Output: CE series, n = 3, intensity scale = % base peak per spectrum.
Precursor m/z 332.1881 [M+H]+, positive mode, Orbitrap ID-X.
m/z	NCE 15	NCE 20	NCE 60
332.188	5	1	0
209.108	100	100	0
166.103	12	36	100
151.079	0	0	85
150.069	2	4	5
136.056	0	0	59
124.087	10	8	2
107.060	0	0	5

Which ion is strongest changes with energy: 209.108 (C11H14FN2O+) at the low end, 166.103 (C10H13FN+) at the high end.
Fragments	209.108 C11H14FN2O+, 166.103 C10H13FN+, 151.079 C9H10FN+, 136.056 C8H7FN+
Formula	C17H22FN5O
Smiles	n1c(CNC(=O)NC(C)c2cc(F)ccc2N(C)C)ccnc1C
